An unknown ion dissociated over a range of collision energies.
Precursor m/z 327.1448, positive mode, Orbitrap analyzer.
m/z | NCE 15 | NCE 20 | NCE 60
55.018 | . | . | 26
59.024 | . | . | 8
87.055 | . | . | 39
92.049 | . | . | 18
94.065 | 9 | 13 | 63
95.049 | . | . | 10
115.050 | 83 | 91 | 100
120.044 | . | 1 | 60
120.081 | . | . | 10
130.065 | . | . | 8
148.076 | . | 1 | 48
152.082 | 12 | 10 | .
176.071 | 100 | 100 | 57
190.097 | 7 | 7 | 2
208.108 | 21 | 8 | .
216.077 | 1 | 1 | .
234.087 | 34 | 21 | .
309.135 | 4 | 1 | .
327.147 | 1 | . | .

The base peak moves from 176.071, C10H10NO2+, at the lowest energy to 115.050, C4H7N2O2+, at the highest.
- Which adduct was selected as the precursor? [M+H]+
- Propose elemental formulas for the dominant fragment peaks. 234.087 C11H12N3O3+; 208.108 C10H14N3O2+; 176.071 C10H10NO2+; 152.082 C7H10N3O+; 148.076 C9H10NO+; 120.044 C7H6NO+; 115.050 C4H7N2O2+; 94.065 C6H8N+
- Formula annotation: C17H18N4O3
- Resolved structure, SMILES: c1ccccc1NC(=O)NNC(=O)CCC(=O)Nc1ccccc1
